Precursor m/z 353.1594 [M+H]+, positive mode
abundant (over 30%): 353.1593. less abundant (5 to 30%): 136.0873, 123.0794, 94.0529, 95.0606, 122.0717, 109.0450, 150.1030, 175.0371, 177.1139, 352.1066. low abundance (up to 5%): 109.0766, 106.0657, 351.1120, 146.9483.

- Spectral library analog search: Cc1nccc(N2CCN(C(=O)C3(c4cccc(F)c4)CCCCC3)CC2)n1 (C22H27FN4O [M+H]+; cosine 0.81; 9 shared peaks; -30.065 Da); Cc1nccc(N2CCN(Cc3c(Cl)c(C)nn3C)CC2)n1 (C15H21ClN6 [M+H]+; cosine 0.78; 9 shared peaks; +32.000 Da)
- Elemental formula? C17H19F3N4O
- Precursor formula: C17H20F3N4O+
- Major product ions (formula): 177.1139 C9H13N4+; 175.0371 C8H6F3O+; 150.1030 C8H12N3+; 136.0873 C7H10N3+; 122.0717 C6H8N3+; 95.0606 C5H7N2+; 94.0529 C5H6N2+
- Hydrogen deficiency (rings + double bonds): 9
- Give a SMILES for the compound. Cc1nccc(N2CCN(Cc3ccccc3OC(F)(F)F)CC2)n1
- Instrument: Bruker timsTOF Pro 2
- CE: stepped 20/40/60 eV
- CCS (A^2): 182.3
